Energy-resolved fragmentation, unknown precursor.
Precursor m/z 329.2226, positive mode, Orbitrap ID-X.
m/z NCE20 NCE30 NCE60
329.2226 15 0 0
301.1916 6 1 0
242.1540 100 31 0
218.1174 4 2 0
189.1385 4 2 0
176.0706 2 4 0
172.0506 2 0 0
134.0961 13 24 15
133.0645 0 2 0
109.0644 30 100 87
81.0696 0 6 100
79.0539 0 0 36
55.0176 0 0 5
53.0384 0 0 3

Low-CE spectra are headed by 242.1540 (C16H20NO+); high-CE spectra are headed by 81.0696 (C6H9+).
ADDUCT	[M+H]+
FRAGMENTS	242.1540 C16H20NO+; 134.0961 C9H12N+; 109.0644 C7H9O+; 81.0696 C6H9+; 79.0539 C6H7+
FORMULA	C20H28N2O2
SMILES	Cc1cccc(C(CNC(=O)C2C3CCCC32)N2CCOCC2)c1
